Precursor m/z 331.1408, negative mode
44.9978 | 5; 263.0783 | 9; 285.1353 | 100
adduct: [M+HCOO]-
formula: C15H18N4O2
precursor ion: C16H19N4O4-
smiles: Cc1ccc(C(N)=O)cc1NC(=O)c1cnn(C(C)C)c1
instrument: Orbitrap ID-X
collision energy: NCE 15
